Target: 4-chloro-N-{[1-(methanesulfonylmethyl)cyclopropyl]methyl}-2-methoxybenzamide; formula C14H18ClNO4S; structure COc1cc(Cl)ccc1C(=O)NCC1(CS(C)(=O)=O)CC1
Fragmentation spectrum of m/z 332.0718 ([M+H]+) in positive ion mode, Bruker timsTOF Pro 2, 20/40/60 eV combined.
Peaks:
[77.039,2] "C6H5+"
[111.000,11] "C6H4Cl+"
[125.987,14]
[153.982,3] "C7H3ClO2+"
[169.006,100] "C8H6ClO2+"
[332.073,9] "C14H19ClNO4S+"
